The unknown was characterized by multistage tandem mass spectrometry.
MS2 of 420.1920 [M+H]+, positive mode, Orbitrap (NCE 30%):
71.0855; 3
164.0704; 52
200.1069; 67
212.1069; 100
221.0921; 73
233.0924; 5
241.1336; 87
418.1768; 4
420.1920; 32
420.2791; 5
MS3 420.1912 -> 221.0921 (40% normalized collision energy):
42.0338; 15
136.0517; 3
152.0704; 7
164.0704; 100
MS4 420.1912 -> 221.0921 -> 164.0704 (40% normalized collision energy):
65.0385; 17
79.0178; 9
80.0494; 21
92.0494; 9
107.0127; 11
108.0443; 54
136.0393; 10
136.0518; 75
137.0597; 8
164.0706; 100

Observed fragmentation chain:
C24H26N3O4+ -(C13H13NO)-> C11H13N2O3+ -(C2H3NO)-> C9H10NO2+
FORMULA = C24H25N3O4
SMILES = Cc1cc(C)c2[nH]c3c(c(=O)c2c1)CN(CC(=O)Nc1ccc2c(c1)OCCO2)CC3
